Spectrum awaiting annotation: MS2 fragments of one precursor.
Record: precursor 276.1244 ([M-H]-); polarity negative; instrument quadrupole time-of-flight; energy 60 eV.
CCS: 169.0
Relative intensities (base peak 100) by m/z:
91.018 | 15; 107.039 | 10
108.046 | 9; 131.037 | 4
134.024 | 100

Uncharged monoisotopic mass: 277.1314. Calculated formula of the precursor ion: C15H18NO4-. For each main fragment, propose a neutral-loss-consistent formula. 134.024 C7H4NO2-; 107.039 C6H5NO-; 91.018 C6H3O-. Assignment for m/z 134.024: C7H4NO2-. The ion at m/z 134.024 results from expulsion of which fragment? C8H14O2. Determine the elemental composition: C15H19NO4. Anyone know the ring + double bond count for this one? 7. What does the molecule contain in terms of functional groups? ester; amide; benzene ring. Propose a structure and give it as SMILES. c1(NC(=O)C2CCC2)cccc(OCC(=O)OCC)c1.
